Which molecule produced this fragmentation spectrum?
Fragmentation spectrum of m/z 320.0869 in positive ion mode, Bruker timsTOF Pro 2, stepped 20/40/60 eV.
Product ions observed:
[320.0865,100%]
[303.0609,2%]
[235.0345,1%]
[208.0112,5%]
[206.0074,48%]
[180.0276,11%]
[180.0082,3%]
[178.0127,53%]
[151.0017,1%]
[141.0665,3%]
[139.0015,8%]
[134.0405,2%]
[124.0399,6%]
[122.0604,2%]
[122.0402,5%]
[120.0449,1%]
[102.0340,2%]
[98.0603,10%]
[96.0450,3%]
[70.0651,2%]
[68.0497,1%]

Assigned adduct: [M+H]+. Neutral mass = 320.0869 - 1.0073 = 319.0796 Da.
Mass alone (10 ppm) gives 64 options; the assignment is C15H14FN3O2S, error +1.7 ppm, RDBE 10.
Product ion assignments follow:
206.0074 C10H5FNOS+, loss of C5H10N2O
180.0276 C9H7FNS+, loss of C6H8N2O2
178.0127 C9H5FNS+, loss of C6H10N2O2
124.0399 C6H6NO2+, loss of C9H9FN2S
98.0603 C5H8NO+, loss of C10H7FN2OS
Taken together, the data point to NC(=O)C1CCN(C(=O)c2cnc(-c3ccccc3F)s2)C1 (C15H14FN3O2S).
